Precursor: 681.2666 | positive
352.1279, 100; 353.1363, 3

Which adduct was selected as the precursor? [2M+Na]+. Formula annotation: C17H19N3O4. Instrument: Bruker timsTOF Pro 2. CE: 20 eV. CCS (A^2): 293.4.
